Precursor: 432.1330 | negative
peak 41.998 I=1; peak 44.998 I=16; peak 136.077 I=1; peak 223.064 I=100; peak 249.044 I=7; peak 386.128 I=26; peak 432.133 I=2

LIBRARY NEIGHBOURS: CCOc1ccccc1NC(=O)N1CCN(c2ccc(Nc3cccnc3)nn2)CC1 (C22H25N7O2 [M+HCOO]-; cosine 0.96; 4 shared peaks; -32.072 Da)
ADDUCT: [M+HCOO]-
FORMULA: C20H22ClN3O3
PRECURSOR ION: C21H23ClN3O5-
FRAGMENTS: 386.128 C20H21ClN3O3-, 249.044 C12H10ClN2O2-, 223.064 C11H12ClN2O-
NEUTRAL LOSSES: CH2O2 (formic acid from the adduct) to 386.128
SMILES: CCOc1ccccc1NC(=O)NCC1CC(=O)N(c2ccc(Cl)cc2)C1
INSTRUMENT: Orbitrap ID-X
COLLISION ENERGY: NCE 15
